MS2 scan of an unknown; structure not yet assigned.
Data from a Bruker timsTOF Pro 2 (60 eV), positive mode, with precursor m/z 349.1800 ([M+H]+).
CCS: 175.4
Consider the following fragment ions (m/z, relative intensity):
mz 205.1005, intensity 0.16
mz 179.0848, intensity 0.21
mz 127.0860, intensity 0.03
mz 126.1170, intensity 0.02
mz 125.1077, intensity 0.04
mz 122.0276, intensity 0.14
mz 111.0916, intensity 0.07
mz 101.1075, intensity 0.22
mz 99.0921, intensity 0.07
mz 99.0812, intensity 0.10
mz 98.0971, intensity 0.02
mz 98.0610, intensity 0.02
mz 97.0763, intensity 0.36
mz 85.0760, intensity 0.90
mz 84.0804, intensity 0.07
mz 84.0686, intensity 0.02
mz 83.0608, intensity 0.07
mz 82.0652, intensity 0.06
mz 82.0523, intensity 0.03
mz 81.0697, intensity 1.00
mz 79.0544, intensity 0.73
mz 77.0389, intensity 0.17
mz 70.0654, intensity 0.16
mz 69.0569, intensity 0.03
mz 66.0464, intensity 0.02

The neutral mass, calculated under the [M+H]+ assumption, is 349.1800 - 1.0073 = 348.1727 Da.
Mass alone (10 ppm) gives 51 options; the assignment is C15H28N2O5S, error +2.4 ppm, RDBE 3.
Going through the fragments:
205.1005 C8H17N2O2S+, loss of C7H12O3
179.0848 C6H15N2O2S+, loss of C9H14O3
101.1075 C5H13N2+, loss of C10H16O5S
97.0763 C5H9N2+, loss of C10H20O5S
81.0697 C6H9+, loss of C9H20N2O5S
79.0544 C6H7+, loss of C9H22N2O5S
70.0654 C4H8N+, loss of C11H21NO5S
Observed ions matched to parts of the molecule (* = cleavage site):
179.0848 *N1CCN(S(C)(=O)=O)C(C)C1
101.1075 *N1CCN(*)C(C)C1
97.0763 *N1CCN(*)C(C)C1
The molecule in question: 1-[(3S)-4-methanesulfonyl-3-methylpiperazin-1-yl]-2-[(oxan-2-yl)methoxy]propan-1-one (C15H28N2O5S), SMILES CC(OCC1CCCCO1)C(=O)N1CCN(S(C)(=O)=O)C(C)C1.
